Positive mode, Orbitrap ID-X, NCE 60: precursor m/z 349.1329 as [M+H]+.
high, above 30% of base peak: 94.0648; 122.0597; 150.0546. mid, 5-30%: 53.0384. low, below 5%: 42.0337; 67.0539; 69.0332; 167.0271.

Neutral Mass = 348.1256
Precursor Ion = C16H21N4O3S+
Fragments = 150.0546 C8H8NO2+, 122.0597 C7H8NO+, 94.0648 C6H8N+, 53.0384 C4H5+, 42.0337 C2H4N+
Formula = C16H20N4O3S
Rdbe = 9
Groups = amide; tertiary amine; morpholine; thiazole
Smiles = c1sc(NC(=O)c2oc(C3CC3)nc2C)nc1CN1CCOCC1
